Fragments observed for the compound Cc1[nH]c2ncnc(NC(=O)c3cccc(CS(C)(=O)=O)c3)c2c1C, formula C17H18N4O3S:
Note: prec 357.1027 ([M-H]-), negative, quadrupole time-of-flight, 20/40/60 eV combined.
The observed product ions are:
132.057	8
133.064	3
143.049	3
144.057	17
158.049	4
159.068	25
187.063	18
250.122	6
263.095	2
277.109	6
278.118	38
357.104	100
